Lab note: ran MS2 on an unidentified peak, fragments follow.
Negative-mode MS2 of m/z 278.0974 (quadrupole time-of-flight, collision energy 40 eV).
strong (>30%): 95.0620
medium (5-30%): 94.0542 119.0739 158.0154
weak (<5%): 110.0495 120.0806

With [M-H]- as the ion type, we get M = 278.0974 + 1.0073 = 279.1047.
Mass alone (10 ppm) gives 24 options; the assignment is C13H17N3O2S, error +1.9 ppm, RDBE 7.
Here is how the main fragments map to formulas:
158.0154 C5H6N2O2S-, loss of C8H10N
120.0806 C8H10N-, loss of C5H6N2O2S
119.0739 C8H9N-, loss of C5H7N2O2S
95.0620 C5H7N2-, loss of C8H9NO2S
94.0542 C5H6N2-, loss of C8H10NO2S
Rough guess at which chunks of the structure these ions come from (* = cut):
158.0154 *S(=O)(=O)c1c(C)n[nH]c1C
120.0806 *Nc1ccc(C)c(C)c1
119.0739 *Nc1ccc(C)c(C)c1
95.0620 *c1c(C)n[nH]c1C
Result: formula C13H17N3O2S, SMILES c1(C)n[nH]c(C)c1S(=O)(=O)Nc1ccc(C)c(C)c1
